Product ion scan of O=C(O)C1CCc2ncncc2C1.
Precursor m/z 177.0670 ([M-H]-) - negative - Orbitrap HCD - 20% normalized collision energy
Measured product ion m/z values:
177.0667 [100] | 133.0768 [99] | 117.0456 [11] | 131.0611 [5]
